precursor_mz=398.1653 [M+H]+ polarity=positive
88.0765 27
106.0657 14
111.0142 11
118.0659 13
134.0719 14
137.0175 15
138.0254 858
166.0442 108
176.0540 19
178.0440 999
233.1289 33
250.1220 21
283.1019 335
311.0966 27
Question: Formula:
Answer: C20H23N5O2S
Question: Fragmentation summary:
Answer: 283.1019 C15H15N4S+; 178.0440 C8H8N3S+; 166.0442 C7H8N3S+
Question: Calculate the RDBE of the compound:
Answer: 12
Question: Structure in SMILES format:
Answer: Cn1cc(-c2csc(CNc3ccc(CC(=O)N4CCOCC4)cc3)n2)cn1
Question: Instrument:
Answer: Bruker timsTOF Pro 2
Question: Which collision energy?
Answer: 40 eV
Question: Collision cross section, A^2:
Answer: 191.7
